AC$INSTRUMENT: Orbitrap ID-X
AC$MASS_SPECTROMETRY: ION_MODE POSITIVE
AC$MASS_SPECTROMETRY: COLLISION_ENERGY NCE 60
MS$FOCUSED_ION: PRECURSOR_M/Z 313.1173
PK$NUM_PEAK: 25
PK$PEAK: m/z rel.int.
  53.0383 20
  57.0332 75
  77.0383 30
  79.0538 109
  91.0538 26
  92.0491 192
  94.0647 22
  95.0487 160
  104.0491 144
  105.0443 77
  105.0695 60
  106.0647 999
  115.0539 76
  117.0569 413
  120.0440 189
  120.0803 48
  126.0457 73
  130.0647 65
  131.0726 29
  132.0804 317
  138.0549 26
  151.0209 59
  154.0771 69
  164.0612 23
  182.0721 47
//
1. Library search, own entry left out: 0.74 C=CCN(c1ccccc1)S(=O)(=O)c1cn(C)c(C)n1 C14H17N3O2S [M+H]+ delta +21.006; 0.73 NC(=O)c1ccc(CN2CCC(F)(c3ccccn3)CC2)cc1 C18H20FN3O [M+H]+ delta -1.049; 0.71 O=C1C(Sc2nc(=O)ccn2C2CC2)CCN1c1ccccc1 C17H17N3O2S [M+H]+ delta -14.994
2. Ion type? [M+H]+
3. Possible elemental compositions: C11H17N6O3P (+0.2 ppm), C13H20F3O3P (-0.6 ppm), C10H13FN8O3 (+1.8 ppm), C17H16N2O4 (-3.2 ppm), C17H22ClFS (-4.7 ppm); 27 CHNOPSFCl formulas within 5 ppm
4. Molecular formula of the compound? C17H16N2O4
5. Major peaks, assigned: 132.0804 C9H10N+; 117.0569 C8H7N+; 106.0647 C7H8N+
6. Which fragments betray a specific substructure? 77.0383 = phenyl
7. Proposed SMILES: O=C(Nc1ccccc1)OCC1CN(c2ccccc2)C(=O)O1
8. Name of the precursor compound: (2-oxo-3-phenyl-1,3-oxazolidin-5-yl)methyl phenylcarbamate
